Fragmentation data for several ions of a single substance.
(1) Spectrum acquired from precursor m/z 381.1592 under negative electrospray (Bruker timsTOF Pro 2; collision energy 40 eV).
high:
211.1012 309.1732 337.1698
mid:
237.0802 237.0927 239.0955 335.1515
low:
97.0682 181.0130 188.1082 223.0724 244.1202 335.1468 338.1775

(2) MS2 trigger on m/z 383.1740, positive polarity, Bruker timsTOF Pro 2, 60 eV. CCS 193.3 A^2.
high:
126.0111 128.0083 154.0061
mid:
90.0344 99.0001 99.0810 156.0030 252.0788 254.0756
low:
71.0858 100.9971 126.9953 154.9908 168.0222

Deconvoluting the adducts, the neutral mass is 382.1665 from 381.1592 as [M-H]-; 382.1667 from 383.1740 as [M+H]+.
Candidate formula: C19H27ClN2O4
Write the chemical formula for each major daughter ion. from the [M-H]- precursor, 337.1698 C18H26ClN2O2-, 309.1732 C17H26ClN2O-, 239.0955 C12H16ClN2O-, 237.0802 C12H14ClN2O-, 211.1012 C11H16ClN2-
Translate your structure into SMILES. CCC(C)N(CC(=O)O)C(=O)c1cc(NC(=O)CC(C)(C)C)ccc1Cl
